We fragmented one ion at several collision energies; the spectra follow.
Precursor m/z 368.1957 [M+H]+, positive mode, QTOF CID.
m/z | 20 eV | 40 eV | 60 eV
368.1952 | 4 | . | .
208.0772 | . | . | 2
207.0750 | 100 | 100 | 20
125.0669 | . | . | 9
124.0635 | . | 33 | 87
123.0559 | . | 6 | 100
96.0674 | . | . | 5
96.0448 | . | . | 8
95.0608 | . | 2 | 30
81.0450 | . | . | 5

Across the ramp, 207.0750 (C8H10F3N2O+) is the base peak at the low end and 123.0559 (C6H7N2O+) at the high end.
Question: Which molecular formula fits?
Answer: C19H24F3N3O
Question: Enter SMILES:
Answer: Cc1nn(C)c(OCC(F)(F)F)c1CN1CCC(Cc2ccccc2)C1
